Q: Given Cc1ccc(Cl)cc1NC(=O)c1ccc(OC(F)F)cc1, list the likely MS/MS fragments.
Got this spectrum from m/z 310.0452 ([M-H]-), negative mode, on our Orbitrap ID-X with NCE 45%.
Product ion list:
41.998  6 / 75.023  4 / 93.034  51 / 121.029  100 / 143.031  39 / 166.006  57 /
187.020  4 / 224.026  6 / 272.027  18 / 290.038  5 / 292.034  34 / 310.044  57
